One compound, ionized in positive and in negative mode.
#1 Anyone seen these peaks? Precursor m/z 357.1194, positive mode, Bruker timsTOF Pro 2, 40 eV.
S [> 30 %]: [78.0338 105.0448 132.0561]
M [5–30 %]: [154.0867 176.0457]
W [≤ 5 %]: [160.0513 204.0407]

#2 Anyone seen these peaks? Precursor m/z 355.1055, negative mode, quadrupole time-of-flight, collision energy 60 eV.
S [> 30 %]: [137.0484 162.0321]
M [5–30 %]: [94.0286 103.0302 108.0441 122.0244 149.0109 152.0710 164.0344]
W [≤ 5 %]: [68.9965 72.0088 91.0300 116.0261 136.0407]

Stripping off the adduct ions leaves 356.1121 from 357.1194 as [M+H]+; 356.1128 from 355.1055 as [M-H]-.
Which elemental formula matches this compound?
C17H16N4O5
Label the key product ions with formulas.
from the [M+H]+ precursor, 176.0457 C8H6N3O2+, 154.0867 C8H12NO2+, 132.0561 C7H6N3+, 78.0338 C5H4N+
Proposed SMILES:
COc1cc(NC(=O)Cn2c(-c3ccccn3)noc2=O)cc(OC)c1
